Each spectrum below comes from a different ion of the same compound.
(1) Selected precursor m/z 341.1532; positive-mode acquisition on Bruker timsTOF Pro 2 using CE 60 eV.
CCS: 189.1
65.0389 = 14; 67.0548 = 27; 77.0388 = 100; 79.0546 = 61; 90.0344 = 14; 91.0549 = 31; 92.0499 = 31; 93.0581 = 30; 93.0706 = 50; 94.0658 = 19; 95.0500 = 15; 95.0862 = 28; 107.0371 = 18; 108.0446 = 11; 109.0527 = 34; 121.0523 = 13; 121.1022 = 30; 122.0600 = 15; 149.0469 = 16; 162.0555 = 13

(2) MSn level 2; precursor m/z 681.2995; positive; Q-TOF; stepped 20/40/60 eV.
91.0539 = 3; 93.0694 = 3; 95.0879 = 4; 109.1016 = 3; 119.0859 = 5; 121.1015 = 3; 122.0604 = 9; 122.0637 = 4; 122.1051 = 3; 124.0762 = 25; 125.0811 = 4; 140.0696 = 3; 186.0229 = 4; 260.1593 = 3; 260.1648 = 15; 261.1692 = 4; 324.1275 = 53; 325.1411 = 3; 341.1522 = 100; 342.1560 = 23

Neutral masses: 340.1459 from 341.1532 as [M+H]+; 340.1461 from 681.2995 as [2M+H]+.
Formula: C16H24N2O4S
Fragments: from the [2M+H]+ precursor, 341.1522 C16H25N2O4S+; 324.1275 C16H22NO4S+; 260.1648 C16H22NO2+; 124.0762 C7H10NO+; 122.0604 C7H8NO+
Smiles: COc1ccc(S(N)(=O)=O)cc1NC(=O)CCC1CCCCC1
